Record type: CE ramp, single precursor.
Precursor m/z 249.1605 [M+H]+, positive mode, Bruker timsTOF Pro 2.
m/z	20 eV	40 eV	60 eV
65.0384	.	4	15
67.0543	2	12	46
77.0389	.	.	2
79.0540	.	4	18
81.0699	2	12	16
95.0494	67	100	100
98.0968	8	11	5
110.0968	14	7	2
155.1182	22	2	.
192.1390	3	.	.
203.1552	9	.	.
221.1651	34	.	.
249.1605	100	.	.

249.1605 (C14H21N2O2+) rules the low-energy spectrum, and 95.0494 (C6H7O+) rules the high-energy one.
formula: C14H20N2O2
smiles: O=C1CN(C(=O)C2=CCCC2)C2CCCCC2N1
